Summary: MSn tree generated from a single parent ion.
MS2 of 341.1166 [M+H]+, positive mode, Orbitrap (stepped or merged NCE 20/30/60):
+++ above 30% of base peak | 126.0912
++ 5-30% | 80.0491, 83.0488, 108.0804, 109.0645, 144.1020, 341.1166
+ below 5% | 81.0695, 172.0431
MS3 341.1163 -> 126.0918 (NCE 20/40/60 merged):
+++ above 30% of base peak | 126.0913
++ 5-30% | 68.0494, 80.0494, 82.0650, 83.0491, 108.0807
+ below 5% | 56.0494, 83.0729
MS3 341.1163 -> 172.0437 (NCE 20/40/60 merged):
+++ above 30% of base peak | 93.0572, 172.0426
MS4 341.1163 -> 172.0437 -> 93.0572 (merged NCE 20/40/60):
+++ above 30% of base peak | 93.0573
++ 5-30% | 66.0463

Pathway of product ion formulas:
C15H21N2O5S+ -(C8H9NO4S)-> C7H12NO+
C15H21N2O5S+ -(C8H11NO3)-> C7H10NO2S+ -(CH3O2S)-> C6H7N+
Formula: C15H20N2O5S
Smiles: CS(=O)(=O)c1ccc(NC(=O)N2CCCC(CC(=O)O)C2)cc1
